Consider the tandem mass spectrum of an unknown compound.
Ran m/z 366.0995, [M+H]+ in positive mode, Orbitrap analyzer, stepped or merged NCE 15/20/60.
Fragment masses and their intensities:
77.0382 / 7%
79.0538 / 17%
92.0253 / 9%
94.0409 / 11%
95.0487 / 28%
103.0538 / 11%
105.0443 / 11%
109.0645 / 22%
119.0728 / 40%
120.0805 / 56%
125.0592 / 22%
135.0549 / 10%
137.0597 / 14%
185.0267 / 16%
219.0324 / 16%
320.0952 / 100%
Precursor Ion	C17H20NO6S+
Neutral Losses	CH2O2 (formic acid (or H2O + CO)) to 320.0952
Diagnostic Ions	120.0805 = phenylalanine immonium
Formula	C17H19NO6S
Smiles	COc1ccc(OC)c(S(=O)(=O)NC(Cc2ccccc2)C(=O)O)c1
